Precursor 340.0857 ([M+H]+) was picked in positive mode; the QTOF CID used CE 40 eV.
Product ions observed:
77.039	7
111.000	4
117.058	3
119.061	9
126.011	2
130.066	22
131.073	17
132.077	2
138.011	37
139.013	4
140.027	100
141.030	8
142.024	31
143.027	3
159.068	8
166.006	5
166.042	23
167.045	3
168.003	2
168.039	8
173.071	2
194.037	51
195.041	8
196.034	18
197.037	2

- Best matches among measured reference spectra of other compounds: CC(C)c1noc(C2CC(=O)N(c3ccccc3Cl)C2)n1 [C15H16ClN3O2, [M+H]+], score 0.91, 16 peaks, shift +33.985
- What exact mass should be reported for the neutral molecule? 339.0775
- Molecular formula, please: C18H14ClN3O2
- Identify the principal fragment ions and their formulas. 194.037 C10H9ClNO+, 166.042 C9H9ClN+, 140.027 C7H7ClN+, 138.011 C7H5ClN+, 131.073 C9H9N+, 130.066 C9H8N+, 119.061 C7H7N2+, 77.039 C6H5+
- Functional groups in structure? lactam, benzene ring, aryl chloride
- SMILES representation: O=C1CC(c2nc(-c3ccccc3)no2)CN1c1ccccc1Cl
